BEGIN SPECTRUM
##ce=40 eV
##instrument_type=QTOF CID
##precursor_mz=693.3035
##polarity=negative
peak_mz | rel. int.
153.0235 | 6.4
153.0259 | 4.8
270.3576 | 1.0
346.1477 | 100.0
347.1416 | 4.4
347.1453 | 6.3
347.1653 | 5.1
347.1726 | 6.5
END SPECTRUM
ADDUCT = [2M-H]-
NEUTRAL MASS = 347.1558
FORMULA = C17H19F2N5O
FRAGMENTS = 153.0259 C7H3F2N2-
GROUPS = amide, benzene ring, imidazole, pyrazole, aryl fluoride
SMILES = C(C)(C)C(C(=O)Nc1cnn(CC)c1)n1cnc2cc(F)c(F)cc21
